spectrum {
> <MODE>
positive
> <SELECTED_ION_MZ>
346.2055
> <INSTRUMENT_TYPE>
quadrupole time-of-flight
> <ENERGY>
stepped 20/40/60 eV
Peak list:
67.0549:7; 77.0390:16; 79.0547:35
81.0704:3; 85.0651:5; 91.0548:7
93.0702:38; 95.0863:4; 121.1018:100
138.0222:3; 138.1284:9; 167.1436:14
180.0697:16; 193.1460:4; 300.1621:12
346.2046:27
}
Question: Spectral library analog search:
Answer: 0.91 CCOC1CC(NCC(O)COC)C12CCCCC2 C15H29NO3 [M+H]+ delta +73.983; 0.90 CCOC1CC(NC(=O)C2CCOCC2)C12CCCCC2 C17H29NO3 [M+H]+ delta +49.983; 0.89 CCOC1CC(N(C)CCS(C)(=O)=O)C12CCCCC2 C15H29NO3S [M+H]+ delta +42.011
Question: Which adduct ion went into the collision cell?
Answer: [M+H]+
Question: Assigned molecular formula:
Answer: C17H31NO4S
Question: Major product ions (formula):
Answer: 180.0697 C6H14NO3S+, 121.1018 C9H13+, 93.0702 C7H9+, 79.0547 C6H7+, 77.0390 C6H5+
Question: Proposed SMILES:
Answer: CCOC1CC(NC(=O)C(C)S(=O)(=O)C(C)C)C12CCCCC2
